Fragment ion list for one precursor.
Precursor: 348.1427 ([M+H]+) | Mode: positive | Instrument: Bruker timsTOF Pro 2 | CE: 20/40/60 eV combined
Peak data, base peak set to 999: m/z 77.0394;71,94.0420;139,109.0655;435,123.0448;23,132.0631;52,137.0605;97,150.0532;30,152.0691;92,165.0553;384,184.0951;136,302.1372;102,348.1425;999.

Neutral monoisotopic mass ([M+H]+): 348.1427 - 1.0073 = 347.1354 Da
Taking C16H20F3NO4 from the 67 candidates at 10 ppm (+2.8 ppm error, RDBE 6).
Interpretation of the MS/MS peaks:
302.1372 C15H19F3NO2+, loss of formic acid (or H2O + CO) (CH2O2)
184.0951 C7H13F3NO+, loss of C9H8O3
152.0691 C6H9F3N+, loss of C10H12O4
150.0532 C6H7F3N+, loss of C10H14O4
132.0631 C6H8F2N+, loss of C10H13FO4
Possible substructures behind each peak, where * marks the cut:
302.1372 *C(c1cccc(OC)c1)N1CCC(OC)(C(F)(F)F)CC1
184.0951 *N1CCC(OC)(C(F)(F)F)CC1
152.0691 *N1CCC(*)(C(F)(F)F)CC1
150.0532 *N1CCC(*)(C(F)(F)F)CC1
Verdict: 2-[4-methoxy-4-(trifluoromethyl)piperidin-1-yl]-2-(3-methoxyphenyl)acetic acid, formula C16H20F3NO4, SMILES COc1cccc(C(C(=O)O)N2CCC(OC)(C(F)(F)F)CC2)c1.
